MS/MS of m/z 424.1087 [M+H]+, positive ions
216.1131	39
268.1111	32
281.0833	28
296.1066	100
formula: C19H22ClN3O4S
rdbe: 10
groups: amide, aniline nitrogen, sulfonamide, benzene ring, aryl chloride
smiles: Cc1cc2c(cc1NC(=O)C(C)(C)Oc1ccc(Cl)cc1)N(C)S(=O)(=O)N2C
instrument: Orbitrap ID-X
collision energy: stepped or merged NCE 20/30/60
